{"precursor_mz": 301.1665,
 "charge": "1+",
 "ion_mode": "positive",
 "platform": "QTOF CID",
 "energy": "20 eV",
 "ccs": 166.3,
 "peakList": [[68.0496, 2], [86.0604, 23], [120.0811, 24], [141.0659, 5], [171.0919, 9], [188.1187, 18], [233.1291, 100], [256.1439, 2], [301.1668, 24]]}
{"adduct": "[M+H]+", "candidate_formulas": "C16H20N4O2 (+2.0 ppm), C12H25FO7 (+2.6 ppm), C9H25FN6S2 (+8.7 ppm); 25 CHNOPSFCl formulas within 10 ppm", "formula": "C16H20N4O2", "groups": "amide; alcohol; secondary amine; benzene ring; pyrrolidine; pyrazole", "smiles": "O=C(NCc1ccc(Cn2cccn2)cc1)C1CC(O)CN1", "name": "4-hydroxy-N-({4-[(1H-pyrazol-1-yl)methyl]phenyl}methyl)pyrrolidine-2-carboxamide"}
